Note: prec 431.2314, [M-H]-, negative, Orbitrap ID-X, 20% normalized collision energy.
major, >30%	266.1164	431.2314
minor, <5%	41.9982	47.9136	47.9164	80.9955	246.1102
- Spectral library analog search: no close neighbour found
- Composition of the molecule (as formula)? C22H32F4N2O2
- Deduced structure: CC(NC(=O)C(F)(F)C(F)(F)C(=O)NC(C)C1CC2CCC1C2)C1CC2CCC1C2
- Chemical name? N,N'-bis[1-(bicyclo[2.2.1]hept-2-yl)ethyl]-2,2,3,3-tetrafluorobutanediamide
